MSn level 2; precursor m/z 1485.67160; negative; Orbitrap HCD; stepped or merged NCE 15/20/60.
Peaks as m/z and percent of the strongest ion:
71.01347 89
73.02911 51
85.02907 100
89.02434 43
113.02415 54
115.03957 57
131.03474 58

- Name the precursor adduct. [M+HCOO]-
- So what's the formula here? C67H108O33
- Name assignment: Astersaponin B
- SMILES: CC1OC(OC2C(OC(=O)C34CCC(C)(C)CC3C3=CCC5C6(C)CCC(OC7OC(COC8OCC(O)C(O)C8O)C(O)C(O)C7O)C(C)(C)C6CCC5(C)C3(C)CC4O)OCC(O)C2O)C(O)C(OC2OCC(O)(CO)C2O)C1OC1OCC(O)C(OC2OCC(O)C(O)C2O)C1O
